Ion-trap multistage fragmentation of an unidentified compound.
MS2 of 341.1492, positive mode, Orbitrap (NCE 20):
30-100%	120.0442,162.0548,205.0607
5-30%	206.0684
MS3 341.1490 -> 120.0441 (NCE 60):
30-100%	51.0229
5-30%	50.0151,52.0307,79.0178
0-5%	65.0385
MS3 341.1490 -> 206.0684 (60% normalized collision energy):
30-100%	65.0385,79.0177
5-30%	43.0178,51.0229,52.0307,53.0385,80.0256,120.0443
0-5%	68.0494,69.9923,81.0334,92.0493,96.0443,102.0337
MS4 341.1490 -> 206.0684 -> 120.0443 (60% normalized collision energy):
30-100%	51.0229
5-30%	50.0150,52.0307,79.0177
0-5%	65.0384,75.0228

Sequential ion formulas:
C19H21N2O4+ -(C9H11O)-> C10H10N2O3+
{"adduct": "[M+H]+", "formula": "C19H20N2O4", "smiles": "CCCc1ccc(OCc2ccc(C(=O)Nc3cc(C)on3)o2)cc1", "name": "N-(5-methyl-3-isoxazolyl)-5-[(4-propylphenoxy)methyl]-2-furamide"}
